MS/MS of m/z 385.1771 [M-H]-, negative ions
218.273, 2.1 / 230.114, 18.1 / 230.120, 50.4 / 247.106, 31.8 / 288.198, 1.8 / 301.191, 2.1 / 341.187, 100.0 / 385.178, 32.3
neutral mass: 386.1842
formula: C21H26N2O5
fragments: 341.187 C20H25N2O3-, 230.120 C14H16NO2-
name: 1-(4-{6-oxaspiro[2.5]octane-1-amido}benzoyl)piperidine-4-carboxylic acid
smiles: O=C(O)C1CCN(C(=O)c2ccc(NC(=O)C3CC34CCOCC4)cc2)CC1
instrument: Bruker timsTOF Pro 2
collision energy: 40 eV
ccs: 228.9
